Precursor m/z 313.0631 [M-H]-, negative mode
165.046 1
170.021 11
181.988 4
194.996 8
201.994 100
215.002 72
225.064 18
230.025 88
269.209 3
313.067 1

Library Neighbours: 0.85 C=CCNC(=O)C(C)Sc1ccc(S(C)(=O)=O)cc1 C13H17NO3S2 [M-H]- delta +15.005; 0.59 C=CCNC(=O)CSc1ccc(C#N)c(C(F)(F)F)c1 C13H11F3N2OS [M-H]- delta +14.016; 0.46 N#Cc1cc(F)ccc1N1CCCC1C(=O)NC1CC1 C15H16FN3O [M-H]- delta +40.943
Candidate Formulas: C14H13F3N2OS (+1.0 ppm), C8H15FN4O6S (+2.4 ppm), C8H16ClFN6O2S (-7.7 ppm); 74 CHNOPSFCl formulas within 10 ppm
Formula: C14H13F3N2OS
Smiles: CC(Sc1ccc(C#N)c(C(F)(F)F)c1)C(=O)NC1CC1
Instrument: Bruker timsTOF Pro 2
Collision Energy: stepped 20/40/60 eV
Ccs: 177.5
